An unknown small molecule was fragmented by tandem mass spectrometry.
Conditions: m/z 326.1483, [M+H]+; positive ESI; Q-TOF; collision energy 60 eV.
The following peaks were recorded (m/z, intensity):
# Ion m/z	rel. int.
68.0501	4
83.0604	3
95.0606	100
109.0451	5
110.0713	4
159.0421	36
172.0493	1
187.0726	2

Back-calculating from [M+H]+, 326.1483 - 1.0073 yields a neutral mass of 325.1410 Da.
formula_candidates=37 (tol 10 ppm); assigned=C16H18F3N3O; error=+2.5 ppm; rdbe=8
Annotated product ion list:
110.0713 C5H8N3+, loss of C11H11F3O
109.0451 C7H6F+, loss of C9H13F2N3O
95.0606 C5H7N2+, loss of C11H12F3NO
83.0604 C4H7N2+, loss of C12H12F3NO
68.0501 C4H6N+, loss of C12H13F3N2O
Substructure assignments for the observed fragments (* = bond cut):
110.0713 *NCc1cnn(C)c1
95.0606 *Cc1cnn(C)c1
83.0604 *c1cnn(C)c1
Structure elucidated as Cn1cc(CNC(=O)C(C)(C)c2cccc(C(F)(F)F)c2)cn1; its formula is C16H18F3N3O.
